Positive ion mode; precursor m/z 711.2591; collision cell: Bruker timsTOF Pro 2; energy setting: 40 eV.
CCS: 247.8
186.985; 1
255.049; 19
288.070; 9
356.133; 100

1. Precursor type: [2M+H]+
2. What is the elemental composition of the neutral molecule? C17H22FNO4S
3. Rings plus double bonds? 7
4. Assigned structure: CC1COCCN1C(=O)c1cc(S(=O)(=O)C2CCCC2)ccc1F
